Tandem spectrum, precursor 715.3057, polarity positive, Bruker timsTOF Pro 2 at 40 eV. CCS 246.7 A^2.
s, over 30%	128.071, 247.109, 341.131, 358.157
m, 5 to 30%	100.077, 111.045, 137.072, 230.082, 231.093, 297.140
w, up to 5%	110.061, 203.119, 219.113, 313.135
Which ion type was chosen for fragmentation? [2M+H]+. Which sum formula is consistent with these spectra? C19H20FN3O3. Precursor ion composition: C38H41F2N6O6+. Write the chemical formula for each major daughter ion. 313.135 C18H18FN2O2+; 231.093 C13H12FN2O+; 219.113 C12H15N2O2+; 128.071 C6H10NO2+; 100.077 C5H10NO+. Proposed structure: NC(=O)CCCCC(=O)Nc1cccc(C(=O)Nc2cccc(F)c2)c1.
